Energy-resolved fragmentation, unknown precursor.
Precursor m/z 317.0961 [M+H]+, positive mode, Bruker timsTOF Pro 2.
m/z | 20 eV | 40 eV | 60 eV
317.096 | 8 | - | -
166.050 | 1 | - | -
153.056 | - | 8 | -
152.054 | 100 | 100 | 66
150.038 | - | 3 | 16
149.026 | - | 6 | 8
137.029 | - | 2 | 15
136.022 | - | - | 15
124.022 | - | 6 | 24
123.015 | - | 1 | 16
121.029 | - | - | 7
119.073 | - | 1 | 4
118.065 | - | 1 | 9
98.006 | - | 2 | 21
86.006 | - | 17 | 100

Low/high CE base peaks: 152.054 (C8H10NS+) / 86.006 (C3H4NS+).
1. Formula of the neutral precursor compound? C16H16N2O3S
2. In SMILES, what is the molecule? O=C(O)c1ccc(C(=O)NC2(c3nccs3)CCCC2)cc1
3. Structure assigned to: 4-{[1-(1,3-thiazol-2-yl)cyclopentyl]carbamoyl}benzoic acid
